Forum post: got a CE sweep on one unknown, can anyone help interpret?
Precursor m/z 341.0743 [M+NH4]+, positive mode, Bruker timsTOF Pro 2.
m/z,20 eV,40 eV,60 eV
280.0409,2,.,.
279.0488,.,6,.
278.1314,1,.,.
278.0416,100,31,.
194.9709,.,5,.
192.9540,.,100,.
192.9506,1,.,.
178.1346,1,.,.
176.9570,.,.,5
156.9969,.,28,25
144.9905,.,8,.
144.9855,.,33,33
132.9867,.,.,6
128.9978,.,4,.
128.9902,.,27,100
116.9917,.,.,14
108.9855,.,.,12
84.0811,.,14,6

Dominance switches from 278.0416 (C11H14ClFNO2S+) to 128.9902 (C6H3ClF+) across the collision energy range.
{"fragments": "278.0416 C11H14ClFNO2S+; 192.9540 C6H3ClFO2S+; 128.9902 C6H3ClF+; 84.0811 C5H10N+", "formula": "C12H15ClFNO4S", "smiles": "Clc1cc(F)ccc1S(=O)(=O)NC(C(=O)O)C(C)(C)C"}
